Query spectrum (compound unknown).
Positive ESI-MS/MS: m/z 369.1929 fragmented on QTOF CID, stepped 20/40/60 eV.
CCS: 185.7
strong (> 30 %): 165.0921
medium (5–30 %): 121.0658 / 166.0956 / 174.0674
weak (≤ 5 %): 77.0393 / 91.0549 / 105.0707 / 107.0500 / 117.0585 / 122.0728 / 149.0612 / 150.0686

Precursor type [M+H]+; M(neutral) = 369.1929 - 1.0073 = 368.1856 Da.
Filtering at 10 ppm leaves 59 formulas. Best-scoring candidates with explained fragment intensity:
C13H24N10OS +0.3 ppm, 100%
C17H25FN4O4 -1.0 ppm, 100%
C20H24N4O3 +2.1 ppm, 100%
C18H29N2O4P -2.4 ppm, 100%
Rather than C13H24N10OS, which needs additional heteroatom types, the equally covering C20H24N4O3 is selected (+2.1 ppm, RDBE 11).
Explained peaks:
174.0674 C9H8N3O+, loss of C11H17NO2
165.0921 C10H13O2+, loss of C10H12N4O
121.0658 C8H9O+, loss of C12H16N4O2; methoxybenzyl
Hit: 5-({[(4,5-dimethoxy-2-methylphenyl)methyl](methyl)amino}methyl)-1-phenyl-1H-1,2,3-triazol-4-ol, C20H24N4O3, COc1cc(C)c(CN(C)Cc2c(O)nnn2-c2ccccc2)cc1OC
Alternative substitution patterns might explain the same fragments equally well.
